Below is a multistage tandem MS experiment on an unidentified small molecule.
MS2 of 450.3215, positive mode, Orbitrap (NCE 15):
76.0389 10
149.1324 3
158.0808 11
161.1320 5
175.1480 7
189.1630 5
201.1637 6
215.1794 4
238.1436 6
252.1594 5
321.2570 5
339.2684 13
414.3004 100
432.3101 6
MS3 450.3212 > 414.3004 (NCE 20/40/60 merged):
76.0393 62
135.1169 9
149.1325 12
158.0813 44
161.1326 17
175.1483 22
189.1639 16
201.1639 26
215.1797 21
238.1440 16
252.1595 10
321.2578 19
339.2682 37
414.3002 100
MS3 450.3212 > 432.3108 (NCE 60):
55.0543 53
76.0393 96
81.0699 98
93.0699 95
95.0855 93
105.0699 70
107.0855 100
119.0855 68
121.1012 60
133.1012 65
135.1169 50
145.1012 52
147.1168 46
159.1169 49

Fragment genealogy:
C26H44NO5+ -(H4O2)-> C26H40NO3+
C26H44NO5+ -(H2O)-> C26H42NO4+
adduct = [M+H]+
formula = C26H43NO5
smiles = CC(CCC(=O)NCC(=O)O)C1CCC2C3C(O)CC4CC(O)CCC4(C)C3CCC12C
main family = Hominidae
